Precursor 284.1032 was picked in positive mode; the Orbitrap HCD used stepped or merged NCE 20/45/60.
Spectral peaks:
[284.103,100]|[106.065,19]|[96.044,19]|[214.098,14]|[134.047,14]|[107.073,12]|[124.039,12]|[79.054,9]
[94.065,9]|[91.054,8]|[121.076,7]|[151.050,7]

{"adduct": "[M+H]+", "formula": "C15H13N3O3", "smiles": "Cc1ccc(-n2c(-c3ccc(O)cc3O)n[nH]c2=O)cc1"}
